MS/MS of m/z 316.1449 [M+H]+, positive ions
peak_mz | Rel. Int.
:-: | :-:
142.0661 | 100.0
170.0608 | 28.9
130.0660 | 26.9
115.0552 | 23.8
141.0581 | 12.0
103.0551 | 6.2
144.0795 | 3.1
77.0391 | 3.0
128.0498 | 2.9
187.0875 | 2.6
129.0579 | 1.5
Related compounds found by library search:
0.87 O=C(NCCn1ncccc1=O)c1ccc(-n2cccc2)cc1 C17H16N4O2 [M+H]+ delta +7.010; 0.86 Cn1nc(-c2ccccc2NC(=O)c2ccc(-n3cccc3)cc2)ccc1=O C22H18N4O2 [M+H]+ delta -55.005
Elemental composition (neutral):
C20H17N3O
Structure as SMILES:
Cc1ccc2cnccc2c1C(=O)NCc1cc2ccccc2[nH]1
Which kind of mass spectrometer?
Bruker timsTOF Pro 2
Which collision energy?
60 eV
Collision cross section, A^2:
174.4
